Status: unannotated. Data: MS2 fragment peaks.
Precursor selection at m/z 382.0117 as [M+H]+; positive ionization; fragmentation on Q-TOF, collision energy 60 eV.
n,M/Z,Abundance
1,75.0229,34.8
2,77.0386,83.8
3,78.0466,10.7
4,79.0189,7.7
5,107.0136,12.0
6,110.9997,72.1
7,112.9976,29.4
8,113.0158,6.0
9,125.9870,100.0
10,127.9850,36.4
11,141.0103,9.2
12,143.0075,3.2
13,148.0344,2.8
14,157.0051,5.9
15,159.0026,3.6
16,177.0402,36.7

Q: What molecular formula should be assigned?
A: C14H11ClF3NO4S
Q: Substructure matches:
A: phenol, methoxy, aniline nitrogen, sulfonamide, benzene ring, trifluoromethyl, aryl chloride
Q: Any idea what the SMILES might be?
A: COc1ccc(S(=O)(=O)Nc2cc(C(F)(F)F)ccc2O)cc1Cl
